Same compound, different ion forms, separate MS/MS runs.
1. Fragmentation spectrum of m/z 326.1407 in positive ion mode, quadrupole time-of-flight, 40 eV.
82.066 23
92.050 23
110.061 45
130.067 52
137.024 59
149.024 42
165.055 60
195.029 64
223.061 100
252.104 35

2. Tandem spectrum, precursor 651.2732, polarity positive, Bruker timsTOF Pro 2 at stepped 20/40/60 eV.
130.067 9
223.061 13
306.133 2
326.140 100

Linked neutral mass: 325.1334 from 326.1407 as [M+H]+, 325.1330 from 651.2732 as [2M+H]+
Which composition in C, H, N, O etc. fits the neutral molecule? C16H20FNO5
Which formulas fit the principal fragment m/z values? from the [M+H]+ precursor, 252.104 C13H15FNO3+; 223.061 C11H11O5+; 195.029 C9H7O5+; 130.067 C6H9FNO+; 92.050 C6H6N+
Give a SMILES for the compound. CCOc1cc(C(=O)N2CC(C)C(F)C2)ccc1OCC(=O)O
